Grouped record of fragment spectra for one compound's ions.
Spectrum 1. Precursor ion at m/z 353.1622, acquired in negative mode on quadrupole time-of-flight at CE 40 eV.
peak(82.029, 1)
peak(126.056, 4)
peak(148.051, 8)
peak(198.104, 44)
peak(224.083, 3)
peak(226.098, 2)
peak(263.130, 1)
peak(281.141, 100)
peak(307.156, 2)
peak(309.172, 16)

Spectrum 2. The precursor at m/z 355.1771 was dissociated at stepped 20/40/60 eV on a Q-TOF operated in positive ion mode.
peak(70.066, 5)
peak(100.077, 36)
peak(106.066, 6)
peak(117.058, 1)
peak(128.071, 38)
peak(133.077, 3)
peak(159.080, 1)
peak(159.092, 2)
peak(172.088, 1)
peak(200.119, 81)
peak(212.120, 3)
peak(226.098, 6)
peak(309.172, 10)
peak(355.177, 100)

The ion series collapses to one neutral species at 354.1695 from 353.1622 as [M-H]-, 354.1698 from 355.1771 as [M+H]+.
{"formula": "C19H22N4O3", "fragments": "from the [M+H]+ precursor, 309.172 C18H21N4O+, 226.098 C13H12N3O+, 200.119 C12H14N3+, 128.071 C6H10NO2+, 100.077 C5H10NO+", "smiles": "O=C(CN1CCCC1C(=O)O)Nc1cc(C2CC2)nn1-c1ccccc1"}
